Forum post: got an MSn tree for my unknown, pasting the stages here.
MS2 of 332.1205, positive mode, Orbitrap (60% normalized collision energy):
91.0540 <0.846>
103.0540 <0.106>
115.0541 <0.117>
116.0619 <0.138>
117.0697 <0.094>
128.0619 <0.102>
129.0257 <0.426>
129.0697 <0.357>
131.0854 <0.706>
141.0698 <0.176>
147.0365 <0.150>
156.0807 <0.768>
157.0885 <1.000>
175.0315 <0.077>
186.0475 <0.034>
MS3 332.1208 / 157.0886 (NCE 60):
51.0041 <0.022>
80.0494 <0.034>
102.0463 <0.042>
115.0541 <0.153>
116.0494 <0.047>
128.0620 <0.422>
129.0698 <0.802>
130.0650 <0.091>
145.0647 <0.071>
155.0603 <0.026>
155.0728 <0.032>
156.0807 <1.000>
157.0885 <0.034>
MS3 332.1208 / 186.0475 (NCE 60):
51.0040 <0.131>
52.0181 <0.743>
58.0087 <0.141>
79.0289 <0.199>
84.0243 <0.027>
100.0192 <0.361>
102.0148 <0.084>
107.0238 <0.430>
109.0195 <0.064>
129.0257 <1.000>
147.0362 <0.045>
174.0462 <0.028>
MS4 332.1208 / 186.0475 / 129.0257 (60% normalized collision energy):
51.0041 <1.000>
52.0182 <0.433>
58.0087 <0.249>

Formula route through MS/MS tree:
C17H16F2N3O2+, minus C6H5F2N2O2 gives C11H11N+
C17H16F2N3O2+, minus C10H10O gives C7H6F2N3O+, minus C2H3NO gives C5H3F2N2+
Adduct: [M+H]+
Elemental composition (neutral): C17H15F2N3O2
Putative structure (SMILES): O=C(c1cc(C(F)F)ncn1)N1CCC2(C1)OCc1ccccc12
